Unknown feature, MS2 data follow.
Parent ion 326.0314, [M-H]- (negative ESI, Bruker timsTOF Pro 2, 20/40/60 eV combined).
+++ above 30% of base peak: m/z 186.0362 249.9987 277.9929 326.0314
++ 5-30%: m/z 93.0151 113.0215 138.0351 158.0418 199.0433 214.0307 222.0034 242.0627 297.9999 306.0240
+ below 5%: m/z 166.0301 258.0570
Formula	C14H11F2NO4S
Smiles	c1(F)cccc(F)c1S(=O)(=O)Nc1ccc2c(c1)OCCO2
